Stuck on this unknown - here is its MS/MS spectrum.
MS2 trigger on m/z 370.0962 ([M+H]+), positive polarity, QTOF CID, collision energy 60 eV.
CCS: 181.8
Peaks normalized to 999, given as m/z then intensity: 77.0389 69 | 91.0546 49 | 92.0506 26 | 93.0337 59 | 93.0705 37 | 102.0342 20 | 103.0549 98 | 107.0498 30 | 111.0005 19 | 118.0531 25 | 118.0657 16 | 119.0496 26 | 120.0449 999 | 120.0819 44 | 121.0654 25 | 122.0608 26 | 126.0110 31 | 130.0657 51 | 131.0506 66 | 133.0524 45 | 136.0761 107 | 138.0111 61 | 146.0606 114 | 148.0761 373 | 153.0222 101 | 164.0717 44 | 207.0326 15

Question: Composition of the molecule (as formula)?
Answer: C19H16ClN3O3
Question: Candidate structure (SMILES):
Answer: CC1Oc2ccccc2N(CCc2nc(-c3ccccc3Cl)no2)C1=O
Question: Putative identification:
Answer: 4-{2-[3-(2-chlorophenyl)-1,2,4-oxadiazol-5-yl]ethyl}-2-methyl-3,4-dihydro-2H-1,4-benzoxazin-3-one
